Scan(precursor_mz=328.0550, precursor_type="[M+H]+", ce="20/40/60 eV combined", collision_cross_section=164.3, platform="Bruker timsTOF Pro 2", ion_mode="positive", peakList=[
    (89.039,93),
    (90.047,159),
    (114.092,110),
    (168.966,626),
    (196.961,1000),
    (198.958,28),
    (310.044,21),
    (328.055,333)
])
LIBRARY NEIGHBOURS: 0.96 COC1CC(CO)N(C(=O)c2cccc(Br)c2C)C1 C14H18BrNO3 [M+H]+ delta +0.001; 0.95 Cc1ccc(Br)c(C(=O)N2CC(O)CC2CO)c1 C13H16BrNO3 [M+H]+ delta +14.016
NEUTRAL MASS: 327.0470
FORMULA: C14H18BrNO3
FRAGMENTS: 196.961 C8H6BrO+, 168.966 C7H6Br+, 114.092 C6H12NO+, 90.047 C7H6+, 89.039 C7H5+
GROUPS: amide, alcohol, methoxy, benzene ring, pyrrolidine, aryl bromide
NAME: [(2S,4R)-1-(5-bromo-2-methylbenzoyl)-4-methoxypyrrolidin-2-yl]methanol
SMILES: COC1CC(CO)N(C(=O)c2cc(Br)ccc2C)C1
